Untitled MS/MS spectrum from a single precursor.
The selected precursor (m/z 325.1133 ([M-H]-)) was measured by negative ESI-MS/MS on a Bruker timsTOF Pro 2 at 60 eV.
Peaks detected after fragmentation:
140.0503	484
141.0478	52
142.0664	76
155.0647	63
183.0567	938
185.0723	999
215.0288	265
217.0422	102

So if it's [M-H]-, the molecule itself is 325.1133 + 1.0073 = 326.1206 Da.
Candidates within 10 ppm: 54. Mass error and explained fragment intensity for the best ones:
C17H18N4OS +1.4 ppm, 100%
C9H22N6O3S2 +3.4 ppm, 100%
C14H16F2N4O3 +4.7 ppm, 100%
On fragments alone C17H18N4OS and C9H22N6O3S2 are a draw. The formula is C17H18N4OS (+1.4 ppm, RDBE 11).
Interpreting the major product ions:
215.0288 C11H7N2OS-, loss of C6H10N2
185.0723 C11H9N2O-, loss of C6H8N2S
183.0567 C11H7N2O-, loss of C6H10N2S
155.0647 C7H11N2S-, loss of C10H6N2O
141.0478 C6H9N2S-, loss of C11H8N2O
Bond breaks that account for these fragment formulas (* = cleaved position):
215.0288 *Sc1nc(=O)c(C)c(-c2ccccc2)[nH]1
185.0723 *c1nc(=O)c(C)c(-c2ccccc2)[nH]1
183.0567 *c1nc(=O)c(C)c(-c2ccccc2)[nH]1
141.0478 *SCCCc1cn[nH]c1
Verdict: Cc1c(-c2ccccc2)[nH]c(SCCCc2cn[nH]c2)nc1=O (formula C17H18N4OS).
